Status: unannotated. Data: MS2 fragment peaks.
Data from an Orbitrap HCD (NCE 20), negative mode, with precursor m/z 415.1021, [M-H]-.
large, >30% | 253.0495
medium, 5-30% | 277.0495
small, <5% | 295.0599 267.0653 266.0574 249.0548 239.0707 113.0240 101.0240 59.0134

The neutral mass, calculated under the [M-H]- assumption, is 415.1021 + 1.0073 = 416.1094 Da.
Candidates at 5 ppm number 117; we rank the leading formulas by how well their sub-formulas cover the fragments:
C22H21FO5S 0.0 ppm, 100%
C14H22F6O5S +0.4 ppm, 100%
C21H20O9 -3.3 ppm, 100%
Rather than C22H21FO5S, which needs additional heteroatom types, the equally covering C21H20O9 is selected (-3.3 ppm, RDBE 12).
MS2 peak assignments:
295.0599 C17H11O5-, loss of C4H8O4
277.0495 C17H9O4-, loss of C4H10O5
267.0653 C16H11O4-, loss of C5H8O5
253.0495 C15H9O4-, loss of an anhydrohexose (C6H10O5)
249.0548 C16H9O3-, loss of C5H10O6
On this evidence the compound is Chrysophanein (C21H20O9), SMILES Cc1cc(OC2OC(CO)C(O)C(O)C2O)c2c(c1)C(=O)c1cccc(O)c1C2=O.
Natural-product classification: Polyketides / Polycyclic aromatic polyketides / Anthraquinones and anthrones
